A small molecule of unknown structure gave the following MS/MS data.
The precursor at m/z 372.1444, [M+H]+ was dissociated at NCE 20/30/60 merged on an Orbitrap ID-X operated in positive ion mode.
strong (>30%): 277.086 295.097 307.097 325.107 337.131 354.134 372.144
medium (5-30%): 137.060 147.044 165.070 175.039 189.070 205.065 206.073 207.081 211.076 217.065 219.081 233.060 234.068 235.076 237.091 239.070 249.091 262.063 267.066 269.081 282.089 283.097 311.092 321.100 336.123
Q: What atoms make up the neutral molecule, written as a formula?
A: C20H21NO6
Q: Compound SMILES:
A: COc1cc2c(cc1O)C1(Cc3ccc4c(c3C1O)OCO4)[N+](C)([O-])CC2
Q: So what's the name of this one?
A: Fumaritine N-oxide
